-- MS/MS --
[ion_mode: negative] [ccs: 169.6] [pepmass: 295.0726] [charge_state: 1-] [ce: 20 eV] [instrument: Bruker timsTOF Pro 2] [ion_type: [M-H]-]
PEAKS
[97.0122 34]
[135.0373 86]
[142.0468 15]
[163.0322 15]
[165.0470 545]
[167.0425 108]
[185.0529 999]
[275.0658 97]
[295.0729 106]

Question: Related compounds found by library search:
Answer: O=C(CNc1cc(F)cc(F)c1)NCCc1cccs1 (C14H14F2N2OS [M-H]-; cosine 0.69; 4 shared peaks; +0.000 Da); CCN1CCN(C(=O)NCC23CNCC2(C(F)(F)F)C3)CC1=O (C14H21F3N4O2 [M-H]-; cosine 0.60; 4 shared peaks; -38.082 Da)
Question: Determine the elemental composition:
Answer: C14H14F2N2OS
Question: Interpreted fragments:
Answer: 275.0658 C14H12FN2OS-; 185.0529 C8H7F2N2O-; 167.0425 C8H5F2N2-; 165.0470 C8H6FN2O-; 97.0122 C5H5S-
Question: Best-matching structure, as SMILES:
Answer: O=C(CNc1cc(F)ccc1F)NCCc1cccs1
Question: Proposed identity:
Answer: 2-[(2,5-difluorophenyl)amino]-N-[2-(thiophen-2-yl)ethyl]acetamide
